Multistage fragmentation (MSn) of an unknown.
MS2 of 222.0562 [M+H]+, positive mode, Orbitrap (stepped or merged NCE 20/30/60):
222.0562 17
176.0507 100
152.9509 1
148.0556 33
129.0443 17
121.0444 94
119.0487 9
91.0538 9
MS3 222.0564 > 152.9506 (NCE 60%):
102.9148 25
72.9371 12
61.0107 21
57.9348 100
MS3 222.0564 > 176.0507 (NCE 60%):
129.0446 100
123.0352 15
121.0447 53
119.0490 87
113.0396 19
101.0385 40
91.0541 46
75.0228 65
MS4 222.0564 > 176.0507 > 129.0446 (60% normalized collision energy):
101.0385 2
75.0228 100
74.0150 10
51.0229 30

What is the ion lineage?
C11H9FNO3+ -(CH2O2)-> C10H7FNO+
FORMULA	C11H8FNO3
SMILES	O=C(O)Cc1coc(-c2ccc(F)cc2)n1
NAME	2-[2-(4-fluorophenyl)-1,3-oxazol-4-yl]acetic acid
